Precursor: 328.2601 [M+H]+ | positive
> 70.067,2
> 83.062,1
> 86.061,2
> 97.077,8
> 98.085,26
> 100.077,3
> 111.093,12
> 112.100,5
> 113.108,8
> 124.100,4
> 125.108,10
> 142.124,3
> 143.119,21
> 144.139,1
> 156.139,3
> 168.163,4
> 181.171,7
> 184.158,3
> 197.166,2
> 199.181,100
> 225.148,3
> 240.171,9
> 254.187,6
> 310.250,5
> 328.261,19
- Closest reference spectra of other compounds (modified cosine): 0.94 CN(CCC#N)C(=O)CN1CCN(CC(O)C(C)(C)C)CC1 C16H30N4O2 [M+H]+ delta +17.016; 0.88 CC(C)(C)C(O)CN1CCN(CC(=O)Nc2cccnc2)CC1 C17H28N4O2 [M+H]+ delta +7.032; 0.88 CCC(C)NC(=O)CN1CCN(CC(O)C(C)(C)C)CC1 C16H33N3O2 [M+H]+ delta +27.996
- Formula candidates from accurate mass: C17H33N3O3 (+1.9 ppm), C15H30FN7 (-5.6 ppm), C10H30FN9O2 (+6.6 ppm); 6 CHNOPSFCl formulas within 10 ppm
- Predicted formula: C17H33N3O3
- Interpreted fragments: 199.181 C11H23N2O+, 143.119 C7H15N2O+, 125.108 C7H13N2+, 111.093 C6H11N2+, 98.085 C5H10N2+
- Give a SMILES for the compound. CC(C)(C)C(O)CN1CCN(CC(=O)NC2CCOCC2)CC1
- Instrument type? Bruker timsTOF Pro 2
- Which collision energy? 40 eV
- Collision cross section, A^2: 188.1
